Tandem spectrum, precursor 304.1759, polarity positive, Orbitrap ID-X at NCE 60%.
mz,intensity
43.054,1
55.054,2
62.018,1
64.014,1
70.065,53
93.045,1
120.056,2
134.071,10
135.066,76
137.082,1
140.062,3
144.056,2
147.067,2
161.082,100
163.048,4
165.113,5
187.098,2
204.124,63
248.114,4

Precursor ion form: [M+H]+. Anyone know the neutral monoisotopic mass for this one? 303.1695. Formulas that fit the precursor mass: C15H29NOS2 (-1.4 ppm), C14H25NO6 (+1.4 ppm), C15H21N5O2 (-3.0 ppm); 7 CHNOPSFCl formulas within 5 ppm. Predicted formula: C15H21N5O2. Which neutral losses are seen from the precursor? C4H8 (butene) to 248.114; C5H8O2 (a Boc group, as isobutene + CO2) to 204.124. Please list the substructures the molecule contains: carbamate; piperazine; pyrimidine. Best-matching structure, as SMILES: CC(C)(C)OC(=O)N1CCN(c2ncnc3cc[nH]c23)CC1.
